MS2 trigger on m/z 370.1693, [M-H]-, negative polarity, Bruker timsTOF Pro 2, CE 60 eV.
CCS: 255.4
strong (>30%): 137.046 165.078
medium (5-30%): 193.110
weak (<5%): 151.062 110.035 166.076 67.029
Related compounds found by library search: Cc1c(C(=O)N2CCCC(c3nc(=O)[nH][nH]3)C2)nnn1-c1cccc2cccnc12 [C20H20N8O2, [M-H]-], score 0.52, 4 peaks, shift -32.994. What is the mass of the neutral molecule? 371.1780. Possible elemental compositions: C19H25N5OS (-3.8 ppm), C16H26ClF4N3 (+3.9 ppm), C12H27F2N7S2 (+7.6 ppm), C13H27ClFN5O4 (+8.1 ppm), C10H26ClN9O4 (-8.2 ppm); 56 CHNOPSFCl formulas within 10 ppm. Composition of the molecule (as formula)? C19H25N5OS. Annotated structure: CCC(c1ccccc1)c1nnc(NC(=O)N2CCN(C3CC3)CC2)s1.
